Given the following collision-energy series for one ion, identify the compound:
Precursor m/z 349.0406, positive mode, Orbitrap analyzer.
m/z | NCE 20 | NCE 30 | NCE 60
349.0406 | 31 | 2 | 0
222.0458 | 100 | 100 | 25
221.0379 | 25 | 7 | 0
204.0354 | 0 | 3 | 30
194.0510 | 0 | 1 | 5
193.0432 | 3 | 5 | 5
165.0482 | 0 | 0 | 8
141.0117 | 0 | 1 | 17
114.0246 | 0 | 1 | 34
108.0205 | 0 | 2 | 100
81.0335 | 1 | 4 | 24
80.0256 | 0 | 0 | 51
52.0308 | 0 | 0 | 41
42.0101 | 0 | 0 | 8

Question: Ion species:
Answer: [M+H]+
Question: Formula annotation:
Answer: C16H13ClN2O3S
Question: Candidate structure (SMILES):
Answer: Cc1cnc(NC(=O)c2ccc(COc3ccccc3Cl)o2)s1
